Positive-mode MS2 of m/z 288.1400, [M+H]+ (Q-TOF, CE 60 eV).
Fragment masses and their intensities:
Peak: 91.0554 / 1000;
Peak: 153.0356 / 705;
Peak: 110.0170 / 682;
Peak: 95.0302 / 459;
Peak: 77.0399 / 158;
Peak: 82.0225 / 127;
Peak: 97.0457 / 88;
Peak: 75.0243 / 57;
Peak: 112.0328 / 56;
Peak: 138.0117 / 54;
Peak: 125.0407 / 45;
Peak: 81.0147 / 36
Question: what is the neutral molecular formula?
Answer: C17H18FNO2
Question: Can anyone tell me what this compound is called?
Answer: 2-fluoro-4-methoxy-N-(3-phenylpropyl)benzamide
Question: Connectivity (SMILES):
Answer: COc1ccc(C(=O)NCCCc2ccccc2)c(F)c1
